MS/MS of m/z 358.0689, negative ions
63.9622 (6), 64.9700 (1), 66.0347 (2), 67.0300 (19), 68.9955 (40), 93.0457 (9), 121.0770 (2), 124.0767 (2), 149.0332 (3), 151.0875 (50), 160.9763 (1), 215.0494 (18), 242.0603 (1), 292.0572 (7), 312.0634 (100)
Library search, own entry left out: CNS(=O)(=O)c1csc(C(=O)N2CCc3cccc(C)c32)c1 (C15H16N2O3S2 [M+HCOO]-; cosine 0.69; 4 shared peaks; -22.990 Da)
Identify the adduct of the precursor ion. [M+HCOO]-
State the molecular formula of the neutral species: C10H14F3N3O3S
Which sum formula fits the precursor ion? C11H15F3N3O5S-
Q: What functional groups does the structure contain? sulfonamide; pyrazole; trifluoromethyl
Best-matching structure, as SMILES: O=S(=O)(NCC(F)(F)F)c1cnn(C2CCOCC2)c1
Which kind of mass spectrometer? Orbitrap ID-X, MSn scans merged into one pseudo-MS2
Collision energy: merged NCE 15/20/40/60
